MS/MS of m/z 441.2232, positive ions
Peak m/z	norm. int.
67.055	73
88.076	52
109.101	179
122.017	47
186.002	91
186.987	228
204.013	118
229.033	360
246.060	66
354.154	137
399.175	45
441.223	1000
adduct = [M+H]+
candidate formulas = C22H33FN2O4S (+3.2 ppm), C19H34F6O2S (-5.6 ppm), C22H36ClF3OS (+7.2 ppm); 133 CHNOPSFCl formulas within 10 ppm
formula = C22H33FN2O4S
rdbe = 7
name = 2-fluoro-N-({1-[(morpholin-4-yl)methyl]cyclohexyl}methyl)-5-(propane-2-sulfonyl)benzamide
smiles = N1(CC2(CNC(=O)c3cc(S(=O)(=O)C(C)C)ccc3F)CCCCC2)CCOCC1
instrument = Bruker timsTOF Pro 2
collision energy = stepped 20/40/60 eV
ccs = 207.6
